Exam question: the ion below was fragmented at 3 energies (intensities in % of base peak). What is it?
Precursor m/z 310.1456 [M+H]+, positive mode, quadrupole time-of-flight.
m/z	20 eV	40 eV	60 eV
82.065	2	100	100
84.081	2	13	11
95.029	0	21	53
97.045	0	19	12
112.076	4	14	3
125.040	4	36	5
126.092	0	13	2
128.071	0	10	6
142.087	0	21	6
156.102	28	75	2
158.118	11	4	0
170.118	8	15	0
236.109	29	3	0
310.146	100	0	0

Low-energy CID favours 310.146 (C16H21FNO4+), whereas high-energy CID favours 82.065 (C5H8N+).
FRAGMENTS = 236.109 C13H15FNO2+; 170.118 C9H16NO2+; 158.118 C8H16NO2+; 156.102 C8H14NO2+; 142.087 C7H12NO2+; 128.071 C6H10NO2+; 126.092 C7H12NO+; 125.040 C7H6FO+
FORMULA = C16H20FNO4
SMILES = CCOC(=O)C1CCN(C(=O)COc2ccc(F)cc2)CC1
